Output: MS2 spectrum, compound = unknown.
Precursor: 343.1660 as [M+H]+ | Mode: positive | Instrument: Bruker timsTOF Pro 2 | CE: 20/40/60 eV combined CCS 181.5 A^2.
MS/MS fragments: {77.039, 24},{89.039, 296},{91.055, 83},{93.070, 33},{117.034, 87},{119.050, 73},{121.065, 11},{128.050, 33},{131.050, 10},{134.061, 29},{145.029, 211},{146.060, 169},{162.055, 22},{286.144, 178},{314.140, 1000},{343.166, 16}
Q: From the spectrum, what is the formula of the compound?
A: C19H22N2O4
Q: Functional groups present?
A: ester; amide; lactam; methoxy; benzene ring; pyrrolidine
Q: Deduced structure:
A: COC(=O)C1CN(C(=O)C2CNC(=O)c3ccccc32)CC1C1CC1
Q: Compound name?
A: rac-methyl (3R,4R)-4-cyclopropyl-1-(1-oxo-1,2,3,4-tetrahydroisoquinoline-4-carbonyl)pyrrolidine-3-carboxylate
